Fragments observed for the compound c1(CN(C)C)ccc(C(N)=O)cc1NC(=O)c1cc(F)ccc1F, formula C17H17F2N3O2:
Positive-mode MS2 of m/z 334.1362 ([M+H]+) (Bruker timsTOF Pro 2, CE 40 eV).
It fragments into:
- 175.051 1.00
- 147.056 0.46
- 141.015 0.35
- 289.079 0.04
- 113.020 0.02
- 127.036 0.02
